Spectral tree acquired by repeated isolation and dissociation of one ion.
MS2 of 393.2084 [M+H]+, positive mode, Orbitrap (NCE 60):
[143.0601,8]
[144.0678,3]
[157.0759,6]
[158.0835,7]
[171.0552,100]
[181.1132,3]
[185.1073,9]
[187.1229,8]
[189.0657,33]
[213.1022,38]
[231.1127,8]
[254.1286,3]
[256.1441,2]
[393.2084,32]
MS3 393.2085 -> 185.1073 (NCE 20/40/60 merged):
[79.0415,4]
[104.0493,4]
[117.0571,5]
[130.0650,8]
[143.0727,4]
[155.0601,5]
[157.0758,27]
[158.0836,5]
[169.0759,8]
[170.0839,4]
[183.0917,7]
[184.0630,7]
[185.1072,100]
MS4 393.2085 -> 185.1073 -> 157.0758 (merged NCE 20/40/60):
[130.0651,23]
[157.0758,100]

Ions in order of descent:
C23H26FN4O+ -(C11H13FN2O)-> C12H13N2+ -(C2H4)-> C10H9N2+
FORMULA	C23H25FN4O
SMILES	CCCn1cc(-c2ccncc2)cc1C(=O)N1CCN(c2ccc(F)cc2)CC1
NAME	1-(4-FLUOROPHENYL)-4-[1-PROPYL-4-(PYRIDIN-4-YL)-1H-PYRROLE-2-CARBONYL]PIPERAZINE
